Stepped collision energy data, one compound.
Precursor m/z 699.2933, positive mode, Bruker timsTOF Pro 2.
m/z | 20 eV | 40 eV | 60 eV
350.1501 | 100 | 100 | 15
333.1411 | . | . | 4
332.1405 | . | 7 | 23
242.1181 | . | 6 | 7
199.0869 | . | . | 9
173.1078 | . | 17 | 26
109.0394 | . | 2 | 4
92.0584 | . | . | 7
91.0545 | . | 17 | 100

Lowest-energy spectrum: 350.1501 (C20H20N3O3+) on top. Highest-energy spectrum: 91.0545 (C7H7+) on top.
ADDUCT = [2M+H]+
FRAGMENTS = 350.1501 C20H20N3O3+; 332.1405 C20H18N3O2+; 173.1078 C11H13N2+; 91.0545 C7H7+
FORMULA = C20H19N3O3
SMILES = Cc1c(C(=O)NCc2cccc(C(=O)O)c2)cnn1Cc1ccccc1
